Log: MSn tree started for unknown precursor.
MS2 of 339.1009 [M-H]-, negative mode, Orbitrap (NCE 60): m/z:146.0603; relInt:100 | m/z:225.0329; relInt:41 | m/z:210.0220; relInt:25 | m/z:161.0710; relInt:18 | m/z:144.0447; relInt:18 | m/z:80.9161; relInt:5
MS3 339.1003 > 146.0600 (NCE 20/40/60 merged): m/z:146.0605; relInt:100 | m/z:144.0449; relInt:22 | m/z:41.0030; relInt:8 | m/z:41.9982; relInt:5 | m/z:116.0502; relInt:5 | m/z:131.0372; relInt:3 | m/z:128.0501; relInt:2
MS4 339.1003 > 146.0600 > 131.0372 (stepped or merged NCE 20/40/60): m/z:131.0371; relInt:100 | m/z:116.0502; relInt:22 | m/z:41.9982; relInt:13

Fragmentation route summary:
C15H19N2O5S- -(C6H11NO4S)-> C9H8NO- -(CH3)-> C8H5NO-
What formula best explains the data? C15H20N2O5S. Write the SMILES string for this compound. CCCCC(NS(=O)(=O)c1ccc2c(c1)CCC(=O)N2)C(=O)O.
